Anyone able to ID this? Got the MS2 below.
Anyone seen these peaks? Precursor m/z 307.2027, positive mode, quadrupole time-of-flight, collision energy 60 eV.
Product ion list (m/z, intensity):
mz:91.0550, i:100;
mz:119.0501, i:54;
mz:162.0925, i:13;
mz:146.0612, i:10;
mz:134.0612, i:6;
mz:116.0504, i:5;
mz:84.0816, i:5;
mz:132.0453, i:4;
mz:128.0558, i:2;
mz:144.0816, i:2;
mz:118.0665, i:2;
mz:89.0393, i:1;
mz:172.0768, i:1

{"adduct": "[M+H]+", "neutral_mass": "306.1943", "precursor_ion": "C17H27N2O3+", "fragments": "162.0925 C10H12NO+, 119.0501 C8H7O+, 91.0550 C7H7+", "diagnostic_ions": "91.0550 = benzyl/tropylium", "formula": "C17H26N2O3", "rdbe": "6", "groups": "amide; alcohol; tertiary amine; benzene ring; morpholine", "smiles": "CN(C)C(=O)c1ccccc1CN1CC(CO)OC(C)(C)C1"}
